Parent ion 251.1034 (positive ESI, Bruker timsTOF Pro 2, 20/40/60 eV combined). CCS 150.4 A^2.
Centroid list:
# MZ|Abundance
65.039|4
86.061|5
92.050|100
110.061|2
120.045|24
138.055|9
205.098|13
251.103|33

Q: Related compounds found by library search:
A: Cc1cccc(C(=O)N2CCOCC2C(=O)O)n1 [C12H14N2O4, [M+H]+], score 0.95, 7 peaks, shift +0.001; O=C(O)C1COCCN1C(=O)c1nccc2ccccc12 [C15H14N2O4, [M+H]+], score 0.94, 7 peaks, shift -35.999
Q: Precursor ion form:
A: [M+H]+
Q: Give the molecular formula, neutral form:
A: C12H14N2O4
Q: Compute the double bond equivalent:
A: 7
Q: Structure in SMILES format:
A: C1CN(C(=O)c2ncccc2C)CC(C(=O)O)O1
